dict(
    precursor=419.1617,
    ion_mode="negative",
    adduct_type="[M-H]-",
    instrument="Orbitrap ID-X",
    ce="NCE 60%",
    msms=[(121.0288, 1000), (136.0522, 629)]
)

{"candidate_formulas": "C23H30FO2PS (+0.4 ppm), C24H24N2O5 (+1.1 ppm), C15H34FN2O4PS2 (+1.9 ppm), C20H28F3O4P (+3.0 ppm), C17H21FN8O4 (+4.8 ppm); 80 CHNOPSFCl formulas within 5 ppm", "formula": "C24H24N2O5", "smiles": "COc1ccc(CC(=O)Nc2ccc3c(c2)CN(C(=O)c2ccco2)CC3)cc1OC"}
